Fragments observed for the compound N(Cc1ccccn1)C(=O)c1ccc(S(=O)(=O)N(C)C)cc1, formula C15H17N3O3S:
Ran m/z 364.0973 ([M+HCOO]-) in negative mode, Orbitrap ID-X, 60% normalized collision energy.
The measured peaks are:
44.998 100
63.962 16
64.970 7
108.012 45
133.041 8
139.994 32
141.002 46
184.044 4
